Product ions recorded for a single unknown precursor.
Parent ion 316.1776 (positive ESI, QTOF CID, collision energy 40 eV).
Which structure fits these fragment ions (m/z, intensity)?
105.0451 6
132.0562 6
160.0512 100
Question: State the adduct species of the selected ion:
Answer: [M+H]+
Question: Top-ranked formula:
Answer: C16H21N5O2
Question: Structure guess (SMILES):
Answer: Cc1nn2cccnc2c1C(=O)N1CCN(C(=O)C(C)C)CC1
Question: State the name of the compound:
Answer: 2-methyl-1-(4-{2-methylpyrazolo[1,5-a]pyrimidine-3-carbonyl}piperazin-1-yl)propan-1-one
